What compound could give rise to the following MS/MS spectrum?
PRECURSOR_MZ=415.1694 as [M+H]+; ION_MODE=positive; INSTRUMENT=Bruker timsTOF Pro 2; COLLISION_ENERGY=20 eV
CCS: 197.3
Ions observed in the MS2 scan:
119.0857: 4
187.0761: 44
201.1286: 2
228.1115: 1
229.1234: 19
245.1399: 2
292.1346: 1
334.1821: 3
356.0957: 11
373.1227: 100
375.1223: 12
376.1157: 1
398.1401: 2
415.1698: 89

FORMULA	C22H26N2O4S
SMILES	CC(C)c1ccc2c(c1)C1(CCO2)CC1C(=O)NCc1cccc(S(N)(=O)=O)c1
